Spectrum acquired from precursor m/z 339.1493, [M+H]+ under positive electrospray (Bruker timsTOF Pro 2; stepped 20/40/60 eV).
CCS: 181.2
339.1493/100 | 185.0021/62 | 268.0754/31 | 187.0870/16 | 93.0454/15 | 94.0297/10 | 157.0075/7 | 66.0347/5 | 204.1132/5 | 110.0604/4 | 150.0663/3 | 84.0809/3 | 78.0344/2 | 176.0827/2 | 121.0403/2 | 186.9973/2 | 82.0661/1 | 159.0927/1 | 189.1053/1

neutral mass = 338.1413
formula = C15H22N4O3S
diagnostic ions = 84.0809 = tetrahydropyridinium (piperidine type)
smiles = c1cnc(S(N)(=O)=O)cc1C(=O)N1CCCC(N2CCCC2)C1
